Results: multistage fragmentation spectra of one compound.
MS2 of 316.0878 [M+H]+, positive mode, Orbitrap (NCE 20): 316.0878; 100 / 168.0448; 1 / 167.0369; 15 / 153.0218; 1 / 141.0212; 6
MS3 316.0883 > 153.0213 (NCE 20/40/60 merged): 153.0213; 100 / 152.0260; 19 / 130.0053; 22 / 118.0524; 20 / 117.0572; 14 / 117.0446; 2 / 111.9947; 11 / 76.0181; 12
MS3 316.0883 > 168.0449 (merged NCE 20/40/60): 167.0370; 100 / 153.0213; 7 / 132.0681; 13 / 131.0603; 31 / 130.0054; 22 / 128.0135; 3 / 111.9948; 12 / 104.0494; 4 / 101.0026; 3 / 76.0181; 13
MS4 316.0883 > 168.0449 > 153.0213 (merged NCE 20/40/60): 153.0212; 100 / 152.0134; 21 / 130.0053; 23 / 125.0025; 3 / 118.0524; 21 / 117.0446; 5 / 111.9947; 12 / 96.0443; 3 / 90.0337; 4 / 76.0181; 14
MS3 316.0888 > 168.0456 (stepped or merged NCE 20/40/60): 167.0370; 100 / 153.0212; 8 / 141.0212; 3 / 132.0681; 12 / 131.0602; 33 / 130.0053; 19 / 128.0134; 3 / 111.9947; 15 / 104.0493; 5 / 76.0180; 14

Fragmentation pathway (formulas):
C13H19ClN3O2S+ -(C6H13NO2S)-> C7H6ClN2+
Q: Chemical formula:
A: C13H18ClN3O2S
Q: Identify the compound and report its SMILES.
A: CN(CC1CN(c2ccc(Cl)cn2)C1)S(=O)(=O)C1CC1
